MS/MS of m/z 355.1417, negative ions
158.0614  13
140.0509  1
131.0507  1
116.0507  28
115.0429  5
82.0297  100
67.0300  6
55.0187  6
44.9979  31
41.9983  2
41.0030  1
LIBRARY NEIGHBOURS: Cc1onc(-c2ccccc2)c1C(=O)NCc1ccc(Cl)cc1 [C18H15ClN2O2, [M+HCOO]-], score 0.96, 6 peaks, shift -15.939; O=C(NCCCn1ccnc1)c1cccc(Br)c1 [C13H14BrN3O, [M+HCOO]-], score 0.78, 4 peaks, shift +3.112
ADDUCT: [M+HCOO]-
FORMULA: C17H18N4O2
FRAGMENTS: 158.0614 C10H8NO-; 116.0507 C8H6N-; 115.0429 C8H5N-; 82.0297 C4H4NO-; 67.0300 C3H3N2-; 55.0187 C3H3O-
RDBE: 11
NAME: N-[3-(1H-imidazol-1-yl)propyl]-5-methyl-3-phenyl-1,2-oxazole-4-carboxamide
SMILES: Cc1onc(-c2ccccc2)c1C(=O)NCCCn1ccnc1
INSTRUMENT: Orbitrap ID-X
COLLISION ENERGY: 60% (normalized)
